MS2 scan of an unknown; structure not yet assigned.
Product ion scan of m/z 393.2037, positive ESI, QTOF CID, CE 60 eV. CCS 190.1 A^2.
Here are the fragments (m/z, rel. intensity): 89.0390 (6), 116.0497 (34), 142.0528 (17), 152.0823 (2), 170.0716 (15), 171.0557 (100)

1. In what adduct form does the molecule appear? [M+H]+
2. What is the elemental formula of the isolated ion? C21H25N6O2+
3. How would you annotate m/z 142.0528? C9H6N2+
4. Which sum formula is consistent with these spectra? C21H24N6O2
5. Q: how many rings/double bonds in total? 13
6. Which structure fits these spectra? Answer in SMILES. c1cccc(-n2ccc(C(=O)N3CCN(c4nc(C)cc(OCC)n4)CC3)n2)c1
